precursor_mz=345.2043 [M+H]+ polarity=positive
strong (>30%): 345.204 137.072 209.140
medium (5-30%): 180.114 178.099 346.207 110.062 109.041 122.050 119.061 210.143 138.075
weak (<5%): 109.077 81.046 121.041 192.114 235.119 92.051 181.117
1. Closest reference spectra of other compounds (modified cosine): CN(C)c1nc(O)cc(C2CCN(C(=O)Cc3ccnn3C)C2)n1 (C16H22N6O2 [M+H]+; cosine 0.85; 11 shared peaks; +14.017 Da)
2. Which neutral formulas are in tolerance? C17H24N6O2 (+2.8 ppm), C13H29FN2O7 (+3.3 ppm), C9H29ClN10S (-4.6 ppm), C18H33O2PS (+9.1 ppm), C11H29ClN6O4 (+9.1 ppm); 38 CHNOPSFCl formulas within 10 ppm
3. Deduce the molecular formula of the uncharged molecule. C17H24N6O2
4. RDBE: 9
5. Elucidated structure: CC(C)c1[nH]ncc1C(=O)N1CCC(c2cc(O)nc(N(C)C)n2)C1
6. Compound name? 2-(dimethylamino)-6-{1-[5-(propan-2-yl)-1H-pyrazole-4-carbonyl]pyrrolidin-3-yl}pyrimidin-4-ol
7. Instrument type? Bruker timsTOF Pro 2
8. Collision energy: 20/40/60 eV combined
9. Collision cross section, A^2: 181.6
